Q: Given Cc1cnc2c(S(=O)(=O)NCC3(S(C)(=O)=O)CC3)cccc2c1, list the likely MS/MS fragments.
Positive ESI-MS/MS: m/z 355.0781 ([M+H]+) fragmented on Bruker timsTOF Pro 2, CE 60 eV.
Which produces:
strong (>30%): 115.055 142.066 [C10H8N+]
medium (5-30%): 116.054 140.050 [C10H6N+] 141.058
weak (<5%): 81.001 [CH5O2S+] 89.039 130.066 [C9H8N+]
Ion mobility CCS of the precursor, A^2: 173.3
